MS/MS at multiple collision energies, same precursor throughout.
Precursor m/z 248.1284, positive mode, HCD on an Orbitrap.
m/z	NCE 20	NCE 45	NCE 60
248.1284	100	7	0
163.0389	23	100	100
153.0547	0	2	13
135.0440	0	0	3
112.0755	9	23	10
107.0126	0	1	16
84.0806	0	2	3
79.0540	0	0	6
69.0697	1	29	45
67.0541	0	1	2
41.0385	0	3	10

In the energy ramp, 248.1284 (C14H18NO3+) starts as the base peak and 163.0389 (C9H7O3+) ends as it.
1. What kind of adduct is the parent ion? [M+H]+
2. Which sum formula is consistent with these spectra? C14H17NO3
3. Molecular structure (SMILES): O=C(c1ccc2c(c1)OCCO2)N1CCCCC1
